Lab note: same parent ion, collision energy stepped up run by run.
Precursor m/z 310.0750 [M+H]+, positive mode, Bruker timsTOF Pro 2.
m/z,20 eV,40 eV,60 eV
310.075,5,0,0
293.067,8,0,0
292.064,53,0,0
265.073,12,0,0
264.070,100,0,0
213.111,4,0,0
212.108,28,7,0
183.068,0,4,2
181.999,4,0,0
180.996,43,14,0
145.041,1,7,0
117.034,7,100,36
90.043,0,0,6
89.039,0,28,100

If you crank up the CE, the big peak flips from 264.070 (C13H14NO3S+) to 89.039 (C7H5+).
Assign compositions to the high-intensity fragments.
292.064 C14H14NO4S+; 264.070 C13H14NO3S+; 180.996 C8H5O3S+; 117.034 C8H5O+; 89.039 C7H5+
Elemental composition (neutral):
C14H15NO5S
Tentative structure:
CC1CN(S(=O)(=O)c2cccc3ccoc23)CC1C(=O)O
